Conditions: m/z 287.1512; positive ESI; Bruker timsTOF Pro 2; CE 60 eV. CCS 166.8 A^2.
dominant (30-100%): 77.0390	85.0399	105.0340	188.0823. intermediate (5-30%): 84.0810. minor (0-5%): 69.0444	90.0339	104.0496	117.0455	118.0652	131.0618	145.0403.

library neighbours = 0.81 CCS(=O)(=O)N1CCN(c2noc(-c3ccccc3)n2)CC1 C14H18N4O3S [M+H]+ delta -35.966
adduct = [M+H]+
candidate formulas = C15H18N4O2 (+3.3 ppm), C9H20F2N4O4 (-4.7 ppm), C11H24ClFN2O3 (-7.1 ppm); 22 CHNOPSFCl formulas within 10 ppm
formula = C15H18N4O2
diagnostic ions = 77.0390 = phenyl
rdbe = 9
smiles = CN(CC(=O)N1CCCC1)c1noc(-c2ccccc2)n1
